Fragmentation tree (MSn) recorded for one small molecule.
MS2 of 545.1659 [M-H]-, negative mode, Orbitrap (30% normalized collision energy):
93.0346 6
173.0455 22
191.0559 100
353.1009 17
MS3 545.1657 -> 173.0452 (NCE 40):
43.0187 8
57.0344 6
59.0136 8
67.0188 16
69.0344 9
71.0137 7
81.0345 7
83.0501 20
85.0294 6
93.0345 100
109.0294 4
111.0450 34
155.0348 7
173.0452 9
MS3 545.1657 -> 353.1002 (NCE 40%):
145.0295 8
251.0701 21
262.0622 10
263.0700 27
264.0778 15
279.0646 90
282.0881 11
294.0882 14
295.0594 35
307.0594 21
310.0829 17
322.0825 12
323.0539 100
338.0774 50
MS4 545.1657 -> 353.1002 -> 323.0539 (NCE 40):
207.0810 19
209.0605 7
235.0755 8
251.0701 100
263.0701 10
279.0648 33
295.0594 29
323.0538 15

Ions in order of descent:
C27H29O12- -(C20H20O7)-> C7H9O5-
formula: C27H30O12
smiles: COc1cc(C2Oc3c(OC)cc(C=CC(=O)OC4CC(O)(C(=O)O)CC(O)C4O)cc3C2CO)ccc1O
